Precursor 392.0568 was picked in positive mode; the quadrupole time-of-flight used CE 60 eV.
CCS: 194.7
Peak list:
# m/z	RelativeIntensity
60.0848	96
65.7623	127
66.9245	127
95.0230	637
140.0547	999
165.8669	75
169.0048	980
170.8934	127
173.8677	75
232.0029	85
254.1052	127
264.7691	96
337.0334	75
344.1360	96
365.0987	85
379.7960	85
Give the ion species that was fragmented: [M+H]+. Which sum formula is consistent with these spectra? C15H18ClNO7S. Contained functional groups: carboxylic acid; sulfonamide; benzene ring; aryl chloride. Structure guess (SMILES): C(=O)(O)C1(CNS(=O)(=O)c2cc3c(cc2Cl)OCCO3)CCOCC1.
